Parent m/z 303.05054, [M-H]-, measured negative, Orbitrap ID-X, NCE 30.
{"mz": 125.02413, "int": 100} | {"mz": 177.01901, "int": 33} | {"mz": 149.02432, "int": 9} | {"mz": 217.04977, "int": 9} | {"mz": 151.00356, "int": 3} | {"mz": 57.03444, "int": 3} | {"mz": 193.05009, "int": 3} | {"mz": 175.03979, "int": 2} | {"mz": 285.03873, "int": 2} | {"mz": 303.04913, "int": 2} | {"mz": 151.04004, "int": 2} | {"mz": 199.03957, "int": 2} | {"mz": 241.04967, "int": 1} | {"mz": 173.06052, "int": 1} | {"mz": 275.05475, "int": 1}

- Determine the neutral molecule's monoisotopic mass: 304.0583
- Candidate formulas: C15H12O7 (-1.6 ppm), C8H15ClF2N4O2S (+1.9 ppm), C10H21ClO4S2 (+2.8 ppm), C12H12F3N2O2P (-3.4 ppm); 33 CHNOPSFCl formulas within 5 ppm
- Empirical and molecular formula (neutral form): C15H12O7
- Assign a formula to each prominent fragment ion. 217.04977 C12H9O4-, 177.01901 C9H5O4-, 151.00356 C7H3O4-, 149.02432 C8H5O3-, 125.02413 C6H5O3-
- What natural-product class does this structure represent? Shikimates and Phenylpropanoids / Flavonoids / Dihydroflavonols
- Tentative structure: O=C1c2c(O)cc(O)cc2OC(c2c(O)cccc2O)C1O
